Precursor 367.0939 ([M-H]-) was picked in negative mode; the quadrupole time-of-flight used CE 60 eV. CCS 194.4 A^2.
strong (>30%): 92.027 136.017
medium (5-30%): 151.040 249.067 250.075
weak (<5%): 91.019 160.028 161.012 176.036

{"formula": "C19H16N2O6", "smiles": "COC(=O)c1ccc(OCC(=O)Nc2ccc3c(c2)C(=O)N(C)C3=O)cc1", "name": "methyl 4-{[(2-methyl-1,3-dioxo-2,3-dihydro-1H-isoindol-5-yl)carbamoyl]methoxy}benzoate"}
